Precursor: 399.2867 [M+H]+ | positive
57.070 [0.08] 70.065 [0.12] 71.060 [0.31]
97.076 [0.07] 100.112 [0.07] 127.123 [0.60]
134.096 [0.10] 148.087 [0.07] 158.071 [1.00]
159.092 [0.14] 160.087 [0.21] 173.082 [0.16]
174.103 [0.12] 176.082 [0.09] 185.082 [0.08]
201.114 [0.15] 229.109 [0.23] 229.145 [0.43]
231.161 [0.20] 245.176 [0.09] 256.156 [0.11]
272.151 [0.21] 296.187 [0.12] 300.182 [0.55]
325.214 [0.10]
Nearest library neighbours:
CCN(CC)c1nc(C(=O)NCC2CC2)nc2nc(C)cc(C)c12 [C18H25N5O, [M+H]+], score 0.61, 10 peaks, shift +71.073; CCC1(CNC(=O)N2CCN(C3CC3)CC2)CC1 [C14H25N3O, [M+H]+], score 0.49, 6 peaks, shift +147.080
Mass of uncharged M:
398.2794
Provide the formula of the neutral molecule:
C22H34N6O
What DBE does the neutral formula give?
9
Substructures:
amide; tertiary amine; pyridine; piperazine; pyrimidine
Inferred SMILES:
CCN(CC)c1nc(C(=O)N2CCN(CC(C)C)CC2)nc2nc(C)cc(C)c12
Any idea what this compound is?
N,N-DIETHYL-5,7-DIMETHYL-2-[4-(2-METHYLPROPYL)PIPERAZINE-1-CARBONYL]PYRIDO[2,3-D]PYRIMIDIN-4-AMINE
Instrument:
Orbitrap ID-X
Which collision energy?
60% (normalized)
